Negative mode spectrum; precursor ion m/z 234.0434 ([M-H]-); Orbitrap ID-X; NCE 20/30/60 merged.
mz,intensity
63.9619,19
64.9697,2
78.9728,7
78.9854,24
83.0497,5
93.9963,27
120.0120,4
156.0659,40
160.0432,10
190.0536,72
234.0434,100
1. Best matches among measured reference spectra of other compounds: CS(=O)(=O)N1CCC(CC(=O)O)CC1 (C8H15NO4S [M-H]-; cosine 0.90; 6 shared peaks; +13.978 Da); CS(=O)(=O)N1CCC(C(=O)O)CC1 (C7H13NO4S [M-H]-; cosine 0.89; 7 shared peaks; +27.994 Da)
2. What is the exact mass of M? 235.0514
3. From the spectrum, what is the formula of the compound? C8H13NO5S
4. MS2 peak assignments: 190.0536 C7H12NO3S-; 160.0432 C6H10NO2S-; 156.0659 C7H10NO3-; 93.9963 CH4NO2S-; 83.0497 C5H7O-; 78.9854 CH3O2S-; 78.9728 HNO2S-; 63.9619 O2S-
5. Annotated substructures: carboxylic acid; sulfonamide; pyrrolidine
6. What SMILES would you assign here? CS(=O)(=O)N1CC2COCC2(C(=O)O)C1
